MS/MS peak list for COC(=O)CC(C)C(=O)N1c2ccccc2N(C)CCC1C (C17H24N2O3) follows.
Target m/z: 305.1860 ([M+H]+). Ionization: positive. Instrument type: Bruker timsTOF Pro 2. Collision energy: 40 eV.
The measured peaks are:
[101.060, 0.28]|[120.069, 0.16]|[129.055, 0.38]|[133.077, 0.61]|[135.092, 1.00]|[147.092, 0.18]|[159.093, 0.18]|[175.123, 0.22]|[176.131, 0.14]|[177.139, 0.42]|[201.103, 0.20]|[231.113, 0.46]
Collision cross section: 166.7
